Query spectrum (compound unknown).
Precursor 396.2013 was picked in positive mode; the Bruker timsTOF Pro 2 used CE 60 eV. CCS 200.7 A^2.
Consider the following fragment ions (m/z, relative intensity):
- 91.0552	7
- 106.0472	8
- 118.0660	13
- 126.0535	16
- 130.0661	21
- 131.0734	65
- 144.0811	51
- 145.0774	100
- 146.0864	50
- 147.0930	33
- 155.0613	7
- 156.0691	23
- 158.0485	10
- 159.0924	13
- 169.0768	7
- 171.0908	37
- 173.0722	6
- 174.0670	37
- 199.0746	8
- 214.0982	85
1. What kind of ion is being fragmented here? [M+H]+
2. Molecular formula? C19H24F3N5O
3. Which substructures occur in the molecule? tertiary amine; urea; benzene ring; piperazine; pyrazole; trifluoromethyl
4. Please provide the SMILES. Cc1ccc(-n2nc(NC(=O)N3CCN(CC(F)(F)F)C(C)C3)cc2C)cc1
5. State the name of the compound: 3-methyl-N-[5-methyl-1-(4-methylphenyl)-1H-pyrazol-3-yl]-4-(2,2,2-trifluoroethyl)piperazine-1-carboxamide
